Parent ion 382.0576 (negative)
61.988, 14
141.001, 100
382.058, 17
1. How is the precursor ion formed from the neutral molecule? [M-H]-
2. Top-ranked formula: C17H18FNO4S2
3. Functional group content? sulfone; sulfonamide; benzene ring; pyrrolidine; aryl fluoride
4. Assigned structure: O=S(=O)(Cc1cccc(F)c1)N1CCC(S(=O)(=O)c2ccccc2)C1
5. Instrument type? Orbitrap ID-X
6. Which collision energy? 20% (normalized)
